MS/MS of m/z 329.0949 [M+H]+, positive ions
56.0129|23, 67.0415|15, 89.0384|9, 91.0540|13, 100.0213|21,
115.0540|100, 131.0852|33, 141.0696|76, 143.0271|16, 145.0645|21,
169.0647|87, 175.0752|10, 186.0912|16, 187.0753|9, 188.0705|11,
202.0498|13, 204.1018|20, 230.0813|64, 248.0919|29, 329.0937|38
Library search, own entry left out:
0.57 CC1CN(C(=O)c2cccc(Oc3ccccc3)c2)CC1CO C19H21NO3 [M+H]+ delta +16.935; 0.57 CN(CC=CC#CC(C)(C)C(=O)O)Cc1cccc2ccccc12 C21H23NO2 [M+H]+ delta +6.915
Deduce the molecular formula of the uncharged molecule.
C17H16N2O3S
Which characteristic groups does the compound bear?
lactone; urea; benzene ring; piperidine; thiophene
Predicted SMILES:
O=C1OC2(CCN(C(=O)Nc3cccs3)CC2)c2ccccc21
Which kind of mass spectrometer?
Orbitrap ID-X, MSn scans merged into one pseudo-MS2
CE:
stepped or merged NCE 20/30/40/60
